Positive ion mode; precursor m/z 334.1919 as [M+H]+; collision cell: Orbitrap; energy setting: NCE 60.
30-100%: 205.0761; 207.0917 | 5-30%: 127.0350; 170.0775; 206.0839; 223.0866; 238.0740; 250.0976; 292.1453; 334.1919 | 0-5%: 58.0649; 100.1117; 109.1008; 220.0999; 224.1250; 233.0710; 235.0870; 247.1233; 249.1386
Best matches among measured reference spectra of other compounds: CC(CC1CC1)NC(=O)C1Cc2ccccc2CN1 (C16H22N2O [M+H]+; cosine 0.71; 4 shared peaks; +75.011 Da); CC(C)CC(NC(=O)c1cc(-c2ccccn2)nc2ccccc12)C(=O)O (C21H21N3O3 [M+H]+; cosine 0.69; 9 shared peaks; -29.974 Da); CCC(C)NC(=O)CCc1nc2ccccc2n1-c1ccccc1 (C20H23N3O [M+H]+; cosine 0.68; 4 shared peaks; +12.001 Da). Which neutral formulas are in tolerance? C8H22F3N9O2 (-0.7 ppm), C21H23N3O (+1.5 ppm), C10H26ClF2N7O (-2.8 ppm), C20H28ClNO (-4.0 ppm); 14 CHNOPSFCl formulas within 5 ppm. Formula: C21H23N3O. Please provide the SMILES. CCCN(CCC)C(=O)c1cc(-c2ccccn2)nc2ccccc12. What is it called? N,N-dipropyl-2-pyridin-2-ylquinoline-4-carboxamide.
